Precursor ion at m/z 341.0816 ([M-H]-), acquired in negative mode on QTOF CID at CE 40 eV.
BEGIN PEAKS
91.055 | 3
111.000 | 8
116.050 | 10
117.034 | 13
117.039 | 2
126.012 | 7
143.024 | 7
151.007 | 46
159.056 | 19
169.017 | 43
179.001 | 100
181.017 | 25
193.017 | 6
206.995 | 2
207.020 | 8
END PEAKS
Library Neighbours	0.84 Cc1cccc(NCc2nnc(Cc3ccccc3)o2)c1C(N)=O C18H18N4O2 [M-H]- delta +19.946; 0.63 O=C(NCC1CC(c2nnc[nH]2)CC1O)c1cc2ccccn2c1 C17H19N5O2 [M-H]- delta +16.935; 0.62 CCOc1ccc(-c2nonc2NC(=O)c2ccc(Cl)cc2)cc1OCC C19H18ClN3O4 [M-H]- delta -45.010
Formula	C17H15ClN4O2
Smiles	NC(=O)c1cc(Cl)ccc1NCc1nnc(Cc2ccccc2)o1
